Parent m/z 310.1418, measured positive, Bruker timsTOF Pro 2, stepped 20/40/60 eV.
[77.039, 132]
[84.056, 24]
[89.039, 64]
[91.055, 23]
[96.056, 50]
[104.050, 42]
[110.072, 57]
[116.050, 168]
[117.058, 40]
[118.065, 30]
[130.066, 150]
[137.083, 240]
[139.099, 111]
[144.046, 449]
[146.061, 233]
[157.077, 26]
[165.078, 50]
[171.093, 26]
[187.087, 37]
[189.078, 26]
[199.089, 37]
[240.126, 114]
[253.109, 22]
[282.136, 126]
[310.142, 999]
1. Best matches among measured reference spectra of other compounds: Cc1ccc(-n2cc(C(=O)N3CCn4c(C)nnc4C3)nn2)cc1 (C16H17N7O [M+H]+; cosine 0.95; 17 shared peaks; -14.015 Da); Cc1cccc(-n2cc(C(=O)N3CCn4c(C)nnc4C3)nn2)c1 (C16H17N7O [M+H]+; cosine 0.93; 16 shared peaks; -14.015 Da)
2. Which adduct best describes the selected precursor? [M+H]+
3. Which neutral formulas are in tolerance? C15H15N7O (+2.3 ppm), C11H23N3O5S (-4.3 ppm), C14H25ClFNOS (+5.1 ppm), C10H21FN5O3P (-6.7 ppm), C17H24ClNS (+8.8 ppm); 34 CHNOPSFCl formulas within 10 ppm
4. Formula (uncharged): C15H15N7O
5. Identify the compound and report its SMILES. Cc1nnc2n1CCN(C(=O)c1cn(-c3ccccc3)nn1)C2
